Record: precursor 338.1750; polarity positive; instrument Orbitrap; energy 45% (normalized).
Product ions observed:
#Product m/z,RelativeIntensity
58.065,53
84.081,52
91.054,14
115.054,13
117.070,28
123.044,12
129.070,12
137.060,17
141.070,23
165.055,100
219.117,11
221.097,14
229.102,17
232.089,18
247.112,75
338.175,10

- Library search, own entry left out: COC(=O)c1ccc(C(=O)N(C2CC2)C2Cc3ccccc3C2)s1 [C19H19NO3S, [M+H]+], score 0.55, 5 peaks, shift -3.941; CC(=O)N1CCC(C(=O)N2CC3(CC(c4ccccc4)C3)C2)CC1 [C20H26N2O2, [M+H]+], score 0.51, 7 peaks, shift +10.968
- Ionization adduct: [M+H]+
- Calculate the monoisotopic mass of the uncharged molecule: 337.1678
- Possible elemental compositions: C21H23NO3 (-0.2 ppm), C14H23N7OS (-2.2 ppm), C16H32ClNS2 (+3.7 ppm); 19 CHNOPSFCl formulas within 5 ppm
- So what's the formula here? C21H23NO3
- Give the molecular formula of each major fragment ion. 247.112 C18H15O+; 165.055 C9H9O3+; 117.070 C9H9+; 84.081 C5H10N+; 58.065 C3H8N+
- State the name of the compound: Olopatadine
- Structure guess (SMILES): CN(C)CCC=C1c2ccccc2COc2ccc(CC(=O)O)cc21
